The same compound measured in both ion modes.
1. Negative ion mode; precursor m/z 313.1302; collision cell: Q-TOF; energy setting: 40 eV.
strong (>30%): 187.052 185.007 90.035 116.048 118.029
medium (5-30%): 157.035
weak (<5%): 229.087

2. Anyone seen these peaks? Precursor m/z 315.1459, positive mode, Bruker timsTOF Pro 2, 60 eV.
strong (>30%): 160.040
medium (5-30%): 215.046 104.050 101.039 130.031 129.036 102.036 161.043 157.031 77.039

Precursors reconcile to 314.1375 from 313.1302 as [M-H]-, 314.1386 from 315.1459 as [M+H]+.
{"formula": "C16H18N4O3", "fragments": "from the [M+H]+ precursor, 215.046 C11H7N2O3+, 77.039 C6H5+", "smiles": "NC1(CNC(=O)c2cc(-c3ccc4c(c3)OCO4)[nH]n2)CCC1"}
